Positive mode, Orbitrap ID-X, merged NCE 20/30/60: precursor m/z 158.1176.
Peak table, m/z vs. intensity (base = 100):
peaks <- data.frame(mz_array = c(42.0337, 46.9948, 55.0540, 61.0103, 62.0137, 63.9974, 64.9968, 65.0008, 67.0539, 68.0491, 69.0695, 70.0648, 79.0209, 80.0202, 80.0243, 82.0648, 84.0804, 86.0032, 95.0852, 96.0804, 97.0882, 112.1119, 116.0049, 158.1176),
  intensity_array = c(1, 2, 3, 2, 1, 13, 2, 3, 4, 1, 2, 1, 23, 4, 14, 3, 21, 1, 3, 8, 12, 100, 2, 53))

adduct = [M+H]+
precursor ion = C8H16NO2+
fragments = 112.1119 C7H14N+, 97.0882 C6H11N+, 96.0804 C6H10N+, 84.0804 C5H10N+, 82.0648 C5H8N+, 67.0539 C5H7+, 55.0540 C4H7+
formula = C8H15NO2
smiles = CC1(C)CCCNC1C(=O)O
name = 3,3-dimethylpiperidine-2-carboxylic Acid
